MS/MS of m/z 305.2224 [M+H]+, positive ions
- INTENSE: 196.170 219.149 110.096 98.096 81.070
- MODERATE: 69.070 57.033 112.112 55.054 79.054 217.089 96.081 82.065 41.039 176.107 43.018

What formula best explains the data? C18H28N2O2
SMILES: Cc1cnccc1OCC1CCN(CC2CCCOC2)CC1
Which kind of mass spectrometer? Orbitrap ID-X
Which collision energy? NCE 60
